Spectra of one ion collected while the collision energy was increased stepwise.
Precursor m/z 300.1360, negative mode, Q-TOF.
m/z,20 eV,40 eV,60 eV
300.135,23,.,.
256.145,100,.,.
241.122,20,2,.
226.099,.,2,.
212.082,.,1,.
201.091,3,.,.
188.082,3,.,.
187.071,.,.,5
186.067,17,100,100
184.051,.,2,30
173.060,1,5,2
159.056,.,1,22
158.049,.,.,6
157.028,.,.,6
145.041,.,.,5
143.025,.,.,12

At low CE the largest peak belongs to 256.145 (C15H18N3O-); by high CE, 186.067 (C10H8N3O-) is largest.
1. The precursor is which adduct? [M-H]-
2. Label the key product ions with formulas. 256.145 C15H18N3O-; 186.067 C10H8N3O-; 184.051 C10H6N3O-; 159.056 C9H7N2O-
3. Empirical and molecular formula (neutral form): C16H19N3O3
4. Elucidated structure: n1c(C)c(N2CC(C)C(C(=O)O)C2)nc2ccc(OC)cc12
